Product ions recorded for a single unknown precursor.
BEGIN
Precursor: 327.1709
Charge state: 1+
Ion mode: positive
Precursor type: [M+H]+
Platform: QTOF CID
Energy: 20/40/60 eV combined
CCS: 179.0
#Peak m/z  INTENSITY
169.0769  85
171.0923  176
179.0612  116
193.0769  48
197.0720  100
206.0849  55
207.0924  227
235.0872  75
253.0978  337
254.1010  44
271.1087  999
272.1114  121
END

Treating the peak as [M+H]+ leaves a neutral of 327.1709 - 1.0073 = 326.1636 Da.
A 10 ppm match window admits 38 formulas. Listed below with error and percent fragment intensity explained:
C19H22N2O3 +1.8 ppm, 90%
C9H20F2N8O3 +3.0 ppm, 88%
C11H26N4O5S +3.8 ppm, 82%
C13H23N6O2P +4.9 ppm, 78%
C12H19FN8O2 +6.5 ppm, 77%
Given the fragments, C19H22N2O3 is the most plausible formula (+1.8 ppm; RDBE 10).
Can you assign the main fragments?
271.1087 C15H15N2O3+, loss of butene (C4H8)
253.0978 C15H13N2O2+, loss of C4H10O
235.0872 C15H11N2O+, loss of C4H12O2
207.0924 C14H11N2+, loss of C5H12O3
206.0849 C14H10N2+, loss of C5H13O3
197.0720 C12H9N2O+, loss of C7H14O2
179.0612 C12H7N2+, loss of C7H16O3
171.0923 C11H11N2+, loss of C8H12O3
169.0769 C11H9N2+, loss of C8H14O3
Annotated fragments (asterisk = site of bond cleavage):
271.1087 *OC(=O)CCC(=O)Nc1ccccc1-c1ccncc1
253.0978 *C(=O)CCC(=O)Nc1ccccc1-c1ccncc1
197.0720 *C(=O)Nc1ccccc1-c1ccncc1
171.0923 *Nc1ccccc1-c1ccncc1
Verdict: CC(C)(C)OC(=O)CCC(=O)Nc1ccccc1-c1ccncc1 (formula C19H22N2O3).
